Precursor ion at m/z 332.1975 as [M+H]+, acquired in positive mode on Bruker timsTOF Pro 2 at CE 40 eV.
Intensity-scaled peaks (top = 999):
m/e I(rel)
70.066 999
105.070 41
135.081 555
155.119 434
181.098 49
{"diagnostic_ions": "70.066 = pyrrolinium (proline/pyrrolidine immonium)", "formula": "C18H25N3O3", "smiles": "COc1cc(C)cc(CNC(=O)N2CCCC2C(=O)NC2CC2)c1"}
